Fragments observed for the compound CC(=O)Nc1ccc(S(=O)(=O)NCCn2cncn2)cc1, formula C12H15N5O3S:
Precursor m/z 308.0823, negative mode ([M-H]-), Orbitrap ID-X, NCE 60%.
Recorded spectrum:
68.0248 [1.000] [C2H2N3-] | 92.0499 [0.073] [C6H6N-] | 94.0292 [0.036] | 122.0240 [0.062] | 133.0526 [0.324] | 134.0237 [0.040] | 134.0603 [0.068] | 149.0473 [0.175]
